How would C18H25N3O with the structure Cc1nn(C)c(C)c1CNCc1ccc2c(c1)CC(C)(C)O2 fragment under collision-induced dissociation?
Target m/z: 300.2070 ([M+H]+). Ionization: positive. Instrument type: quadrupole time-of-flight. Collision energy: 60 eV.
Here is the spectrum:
77.0401, 19%
80.0514, 13%
82.0656, 9%
91.0548, 12%
94.0649, 100%
95.0738, 9%
96.0801, 42%
104.0621, 9%
108.0687, 18%
123.0925, 36%
161.0974, 14%
CCS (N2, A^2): 251.0
